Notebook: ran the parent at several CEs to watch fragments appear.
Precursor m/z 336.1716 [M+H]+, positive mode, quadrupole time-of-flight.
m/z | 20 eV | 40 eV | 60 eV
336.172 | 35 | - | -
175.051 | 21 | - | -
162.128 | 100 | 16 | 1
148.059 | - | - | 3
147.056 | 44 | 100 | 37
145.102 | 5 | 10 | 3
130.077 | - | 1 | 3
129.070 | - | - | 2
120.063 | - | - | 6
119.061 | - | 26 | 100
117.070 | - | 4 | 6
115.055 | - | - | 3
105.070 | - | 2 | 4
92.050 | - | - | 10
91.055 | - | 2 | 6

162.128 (C11H16N+) is most intense at low collision energy but is overtaken by 119.061 (C7H7N2+) at high collision energy.
- Empirical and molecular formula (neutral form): C20H21N3O2
- Suggested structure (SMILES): CCC1Cc2ccccc2CN1C(=O)Cn1c(=O)[nH]c2ccccc21
- Exam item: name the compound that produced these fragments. 1-[2-(3-ethyl-1,2,3,4-tetrahydroisoquinolin-2-yl)-2-oxoethyl]-2,3-dihydro-1H-1,3-benzodiazol-2-one
